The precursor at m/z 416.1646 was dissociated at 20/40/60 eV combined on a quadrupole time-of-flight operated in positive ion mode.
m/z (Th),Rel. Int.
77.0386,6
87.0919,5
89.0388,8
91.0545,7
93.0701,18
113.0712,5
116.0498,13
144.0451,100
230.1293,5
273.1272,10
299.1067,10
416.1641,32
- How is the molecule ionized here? [M+H]+
- What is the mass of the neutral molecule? 415.1566
- Looking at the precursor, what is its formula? C21H26N3O4S+
- Give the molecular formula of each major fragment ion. 144.0451 C9H6NO+, 116.0498 C8H6N+, 93.0701 C7H9+
- What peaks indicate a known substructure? 77.0386 = phenyl
- Elemental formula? C21H25N3O4S
- 2D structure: O=C(c1cc2ccccc2[nH]1)N1CCN(C(=O)C2CC23CCS(=O)(=O)CC3)CC1
